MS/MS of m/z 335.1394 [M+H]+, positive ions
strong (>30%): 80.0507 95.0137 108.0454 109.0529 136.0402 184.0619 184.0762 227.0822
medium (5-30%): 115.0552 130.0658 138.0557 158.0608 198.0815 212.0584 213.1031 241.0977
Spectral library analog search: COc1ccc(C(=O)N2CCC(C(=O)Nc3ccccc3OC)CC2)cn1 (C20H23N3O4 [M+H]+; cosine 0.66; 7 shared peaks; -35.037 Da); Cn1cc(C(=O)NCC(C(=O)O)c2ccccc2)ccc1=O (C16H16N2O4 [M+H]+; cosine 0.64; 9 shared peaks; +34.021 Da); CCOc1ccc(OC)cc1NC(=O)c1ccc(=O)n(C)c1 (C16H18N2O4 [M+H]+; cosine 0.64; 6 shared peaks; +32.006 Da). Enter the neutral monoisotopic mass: 334.1317. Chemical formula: C20H18N2O3. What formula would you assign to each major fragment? 227.0822 C13H11N2O2+; 136.0402 C7H6NO2+; 109.0529 C6H7NO+; 108.0454 C6H6NO+; 80.0507 C5H6N+. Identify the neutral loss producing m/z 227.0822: C7H8O. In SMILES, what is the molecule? c1c(C(=O)N(C)c2ccccc2Oc2ccccc2)ccc(=O)n1C. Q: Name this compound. N,1-dimethyl-6-oxo-N-(2-phenoxyphenyl)-1,6-dihydropyridine-3-carboxamide. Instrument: Bruker timsTOF Pro 2. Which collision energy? 60 eV. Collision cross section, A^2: 176.8.
